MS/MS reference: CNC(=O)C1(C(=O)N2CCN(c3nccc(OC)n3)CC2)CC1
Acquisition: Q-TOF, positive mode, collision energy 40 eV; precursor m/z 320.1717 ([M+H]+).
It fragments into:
{<69.0338, 28> <97.0293, 18> <109.0404, 11> <126.0574, 89> <138.0613, 21> <150.0672, 22> <152.0821, 100> <164.0728, 19> <178.0980, 22> <179.0939, 23> <192.1010, 73> <195.1244, 27> <221.1038, 62> <243.1239, 11> <271.1187, 56> <289.1293, 15>}
CCS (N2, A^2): 169.2
